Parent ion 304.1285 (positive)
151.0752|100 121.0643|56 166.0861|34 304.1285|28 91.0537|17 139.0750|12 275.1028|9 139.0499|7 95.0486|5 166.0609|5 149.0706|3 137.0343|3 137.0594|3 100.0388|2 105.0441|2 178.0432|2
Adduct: [M+H]+
Neutral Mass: 303.1219
Formula: C15H17N3O4
Instrument: Orbitrap ID-X
Collision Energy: NCE 20/30/60 merged
